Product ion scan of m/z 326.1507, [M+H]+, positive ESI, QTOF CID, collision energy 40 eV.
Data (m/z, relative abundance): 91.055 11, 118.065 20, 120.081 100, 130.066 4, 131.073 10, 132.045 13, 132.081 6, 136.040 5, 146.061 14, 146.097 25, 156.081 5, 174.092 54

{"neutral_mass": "325.1426", "fragments": "174.092 C11H12NO+; 146.097 C10H12N+; 146.061 C9H8NO+; 132.045 C8H6NO+; 131.073 C9H9N+; 120.081 C8H10N+; 118.065 C8H8N+; 91.055 C7H7+", "formula": "C18H19N3O3", "groups": "amide; lactam; benzene ring", "smiles": "Cc1ccc(N2CCC(NC(=O)c3cc(C4CC4)on3)C2=O)cc1"}
